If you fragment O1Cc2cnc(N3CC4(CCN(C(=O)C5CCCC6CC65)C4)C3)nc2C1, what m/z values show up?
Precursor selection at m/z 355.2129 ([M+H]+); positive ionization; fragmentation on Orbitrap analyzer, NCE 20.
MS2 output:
216.1134 4
231.1243 5
259.1190 41
355.2129 100
